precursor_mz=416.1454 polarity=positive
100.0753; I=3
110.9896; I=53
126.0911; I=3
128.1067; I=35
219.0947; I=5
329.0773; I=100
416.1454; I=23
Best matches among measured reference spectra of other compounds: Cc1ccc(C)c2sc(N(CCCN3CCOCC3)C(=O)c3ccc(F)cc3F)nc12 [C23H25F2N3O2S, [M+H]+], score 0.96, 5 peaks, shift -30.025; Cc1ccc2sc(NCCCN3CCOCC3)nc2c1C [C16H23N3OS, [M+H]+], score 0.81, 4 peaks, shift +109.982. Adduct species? [M+H]+. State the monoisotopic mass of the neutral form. 415.1388. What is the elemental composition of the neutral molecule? C21H25N3O2S2. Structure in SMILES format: c1ccc(C(=O)N(CCCN2CCOCC2)c2nc3ccc(CC)cc3s2)s1. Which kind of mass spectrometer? Orbitrap ID-X. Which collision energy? 30% (normalized).
